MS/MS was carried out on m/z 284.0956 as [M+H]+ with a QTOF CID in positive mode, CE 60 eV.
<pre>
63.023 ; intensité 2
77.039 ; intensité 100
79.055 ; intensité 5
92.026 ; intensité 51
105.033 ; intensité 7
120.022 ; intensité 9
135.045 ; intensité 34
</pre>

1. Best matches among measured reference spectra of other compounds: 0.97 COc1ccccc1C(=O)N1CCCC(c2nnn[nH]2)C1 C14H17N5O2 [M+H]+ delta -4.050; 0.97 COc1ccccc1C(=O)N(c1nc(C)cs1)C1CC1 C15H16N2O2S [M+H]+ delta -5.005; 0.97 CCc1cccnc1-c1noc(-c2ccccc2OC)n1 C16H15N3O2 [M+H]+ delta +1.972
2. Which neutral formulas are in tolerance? C13H17NO4S (+1.7 ppm), C6H12ClF2N9 (+3.9 ppm), C9H16F2N3O3P (-5.0 ppm); 26 CHNOPSFCl formulas within 10 ppm
3. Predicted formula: C13H17NO4S
4. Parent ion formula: C13H18NO4S+
5. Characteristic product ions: 135.045 = methylenedioxybenzyl or methoxybenzoyl; 105.033 = benzoyl; 77.039 = phenyl
6. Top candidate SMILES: COc1ccccc1C(=O)NC(CCSC)C(=O)O
